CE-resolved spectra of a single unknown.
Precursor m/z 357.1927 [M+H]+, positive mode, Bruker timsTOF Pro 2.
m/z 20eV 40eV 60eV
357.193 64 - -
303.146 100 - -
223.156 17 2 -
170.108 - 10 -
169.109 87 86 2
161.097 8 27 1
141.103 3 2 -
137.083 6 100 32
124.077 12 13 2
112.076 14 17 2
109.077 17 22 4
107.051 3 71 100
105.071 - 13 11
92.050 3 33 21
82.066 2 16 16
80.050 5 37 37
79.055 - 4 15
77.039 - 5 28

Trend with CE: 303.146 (C15H19N4O3+) dominant early, 107.051 (C7H7O+) dominant late.
FORMULA	C19H24N4O3
NAME	2-[3-(but-2-en-1-yloxy)phenyl]-1-[(3S,4S)-3-methoxy-4-(1H-1,2,3-triazol-4-yl)pyrrolidin-1-yl]ethan-1-one
SMILES	CC=CCOc1cccc(CC(=O)N2CC(OC)C(c3c[nH]nn3)C2)c1
